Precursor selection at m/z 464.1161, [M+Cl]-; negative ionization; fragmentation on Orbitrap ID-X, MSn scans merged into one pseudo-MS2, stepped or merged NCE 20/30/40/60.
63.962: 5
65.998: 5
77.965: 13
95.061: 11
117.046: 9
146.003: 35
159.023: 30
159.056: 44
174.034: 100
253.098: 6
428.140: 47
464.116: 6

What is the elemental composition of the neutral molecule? C20H23N5O4S. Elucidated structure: CCn1cnc(S(=O)(=O)N2CCC(C(=O)Nc3cccc(-c4ccno4)c3)CC2)c1. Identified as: 1-[(1-ETHYL-1H-IMIDAZOL-4-YL)SULFONYL]-N-[3-(1,2-OXAZOL-5-YL)PHENYL]PIPERIDINE-4-CARBOXAMIDE.
